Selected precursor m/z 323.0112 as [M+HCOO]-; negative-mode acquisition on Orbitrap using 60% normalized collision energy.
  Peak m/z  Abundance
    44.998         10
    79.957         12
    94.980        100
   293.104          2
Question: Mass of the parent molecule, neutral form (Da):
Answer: 278.0130
Question: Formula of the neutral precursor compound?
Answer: C6H14O8S2
Question: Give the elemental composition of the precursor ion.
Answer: C7H15O10S2-
Question: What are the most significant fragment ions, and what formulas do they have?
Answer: 79.957 O3S-
Question: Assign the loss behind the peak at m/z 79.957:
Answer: C7H15O7S
Question: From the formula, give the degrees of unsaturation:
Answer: 0
Question: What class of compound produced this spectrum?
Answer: Organic sulfonic acids and derivatives / Organosulfonic acids and derivatives
Question: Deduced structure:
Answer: CS(=O)(=O)OCC(O)C(O)COS(C)(=O)=O
Question: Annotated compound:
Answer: Treosulfan
